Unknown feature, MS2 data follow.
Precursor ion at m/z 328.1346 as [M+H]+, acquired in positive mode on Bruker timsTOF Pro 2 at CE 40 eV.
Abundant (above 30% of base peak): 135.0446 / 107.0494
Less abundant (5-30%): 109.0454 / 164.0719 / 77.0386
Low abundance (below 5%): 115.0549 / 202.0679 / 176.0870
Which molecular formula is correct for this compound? C19H18FNO3
Which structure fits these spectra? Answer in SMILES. CN(Cc1ccc(C(=O)O)cc1)C(=O)C1(c2ccccc2F)CC1
